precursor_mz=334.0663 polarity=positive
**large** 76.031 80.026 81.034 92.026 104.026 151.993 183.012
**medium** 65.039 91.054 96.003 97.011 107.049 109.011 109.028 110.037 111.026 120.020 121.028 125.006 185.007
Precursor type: [M+H]+. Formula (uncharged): C15H12FN3O3S. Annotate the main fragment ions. 183.012 C8H7O3S+, 125.006 C6H5OS+, 111.026 C6H7S+, 109.011 C6H5S+, 107.049 C7H7O+, 97.011 C5H5S+. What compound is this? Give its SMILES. CS(=O)(=O)c1ccccc1C(=O)Nc1nc2c(F)cccc2[nH]1. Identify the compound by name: N-(4-fluoro-1H-1,3-benzodiazol-2-yl)-2-methanesulfonylbenzamide. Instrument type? Bruker timsTOF Pro 2. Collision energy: 60 eV. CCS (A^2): 164.8.
